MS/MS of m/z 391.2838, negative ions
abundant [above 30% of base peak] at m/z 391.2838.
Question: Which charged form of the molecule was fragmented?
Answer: [M-H]-
Question: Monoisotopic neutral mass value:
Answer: 392.2927
Question: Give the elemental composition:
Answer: C24H40O4
Question: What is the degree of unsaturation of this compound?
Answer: 5
Question: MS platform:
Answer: Orbitrap ID-X
Question: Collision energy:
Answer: merged NCE 20/60
